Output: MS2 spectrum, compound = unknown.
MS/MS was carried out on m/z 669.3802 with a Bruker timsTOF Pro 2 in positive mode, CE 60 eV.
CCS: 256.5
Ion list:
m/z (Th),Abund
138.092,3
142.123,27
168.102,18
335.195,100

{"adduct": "[2M+H]+", "neutral_mass": "334.1868", "precursor_ion": "C32H51F6N4O4+", "formula": "C16H25F3N2O2", "smiles": "O=C(NC1CCCC(C(F)(F)F)C1)N1CCC2(CCOCC2)C1"}
